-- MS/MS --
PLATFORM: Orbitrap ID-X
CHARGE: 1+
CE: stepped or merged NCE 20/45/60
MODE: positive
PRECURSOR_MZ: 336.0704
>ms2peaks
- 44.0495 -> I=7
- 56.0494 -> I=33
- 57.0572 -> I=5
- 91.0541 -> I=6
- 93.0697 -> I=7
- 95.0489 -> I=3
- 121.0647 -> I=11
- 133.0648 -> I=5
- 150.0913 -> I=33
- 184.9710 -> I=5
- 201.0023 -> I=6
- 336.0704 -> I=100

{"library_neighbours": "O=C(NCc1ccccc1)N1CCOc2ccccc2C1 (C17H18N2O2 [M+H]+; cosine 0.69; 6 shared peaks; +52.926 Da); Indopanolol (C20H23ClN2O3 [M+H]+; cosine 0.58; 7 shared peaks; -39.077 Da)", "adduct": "[M+H]+", "neutral_mass": "335.0633", "formula": "C15H18BrN3O", "fragments": "150.0913 C9H12NO+; 121.0647 C8H9O+; 56.0494 C3H6N+", "groups": "tertiary amine, benzene ring, pyrazole, aryl bromide", "smiles": "Brc1cnn(CC2CN(CCOc3ccccc3)C2)c1"}
